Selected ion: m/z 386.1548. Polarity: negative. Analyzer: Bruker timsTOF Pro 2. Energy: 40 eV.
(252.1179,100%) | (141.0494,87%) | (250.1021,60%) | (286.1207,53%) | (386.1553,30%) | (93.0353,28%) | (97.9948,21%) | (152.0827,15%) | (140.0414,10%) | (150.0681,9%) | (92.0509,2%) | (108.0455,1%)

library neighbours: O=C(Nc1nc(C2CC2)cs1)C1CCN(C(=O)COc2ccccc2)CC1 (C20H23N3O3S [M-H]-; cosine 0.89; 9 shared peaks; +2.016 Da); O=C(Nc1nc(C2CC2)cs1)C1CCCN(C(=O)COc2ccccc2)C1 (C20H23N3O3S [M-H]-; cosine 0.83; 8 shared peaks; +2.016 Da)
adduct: [M-H]-
neutral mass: 387.1617
formula: C20H25N3O3S
fragments: 252.1179 C12H18N3OS-; 250.1021 C12H16N3OS-; 141.0494 C6H9N2S-; 140.0414 C6H8N2S-; 97.9948 C3H2N2S-; 93.0353 C6H5O-
rdbe: 10
groups: amide, benzene ring, piperidine, thiazole
smiles: CC(C)c1csc(NC(=O)C2CCN(C(=O)COc3ccccc3)CC2)n1
